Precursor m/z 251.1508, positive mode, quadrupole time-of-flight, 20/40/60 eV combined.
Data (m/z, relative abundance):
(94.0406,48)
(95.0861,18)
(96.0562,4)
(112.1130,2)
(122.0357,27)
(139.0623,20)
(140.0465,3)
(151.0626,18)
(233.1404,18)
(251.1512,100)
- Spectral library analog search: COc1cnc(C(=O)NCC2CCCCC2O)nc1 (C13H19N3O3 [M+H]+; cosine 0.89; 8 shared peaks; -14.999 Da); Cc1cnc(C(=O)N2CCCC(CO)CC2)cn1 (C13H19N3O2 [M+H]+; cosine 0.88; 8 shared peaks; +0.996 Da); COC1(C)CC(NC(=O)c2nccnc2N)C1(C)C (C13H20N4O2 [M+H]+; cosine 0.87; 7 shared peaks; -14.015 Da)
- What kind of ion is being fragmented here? [M+H]+
- So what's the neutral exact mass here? 250.1430
- Best-fit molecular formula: C12H18N4O2
- Product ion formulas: 139.0623 C5H7N4O+; 122.0357 C5H4N3O+; 94.0406 C4H4N3+
- What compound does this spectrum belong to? 3-amino-N-{[(1S,2R)-2-hydroxycyclohexyl]methyl}pyrazine-2-carboxamide
- Assigned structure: Nc1nccnc1C(=O)NCC1CCCCC1O
